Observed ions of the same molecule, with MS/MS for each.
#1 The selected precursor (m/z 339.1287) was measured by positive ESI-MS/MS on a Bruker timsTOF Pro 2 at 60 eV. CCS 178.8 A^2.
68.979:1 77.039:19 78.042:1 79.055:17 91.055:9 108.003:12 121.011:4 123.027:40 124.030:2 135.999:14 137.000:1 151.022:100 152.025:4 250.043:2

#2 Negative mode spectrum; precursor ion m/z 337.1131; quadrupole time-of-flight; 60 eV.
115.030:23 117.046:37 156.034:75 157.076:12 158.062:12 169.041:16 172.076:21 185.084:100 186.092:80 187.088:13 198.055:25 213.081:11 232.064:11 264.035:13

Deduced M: 338.1214 from 339.1287 as [M+H]+; 338.1204 from 337.1131 as [M-H]-.
- From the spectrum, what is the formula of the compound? C18H18N4OS
- Write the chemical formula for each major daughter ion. from the [M-H]- precursor, 198.055 C10H6N4O-, 185.084 C10H9N4-
- 2D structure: c1(-c2ccccc2NC(=O)c2ccccc2SC)nc(CC)n[nH]1
- Known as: N-[2-(3-ethyl-1H-1,2,4-triazol-5-yl)phenyl]-2-(methylsulfanyl)benzamide
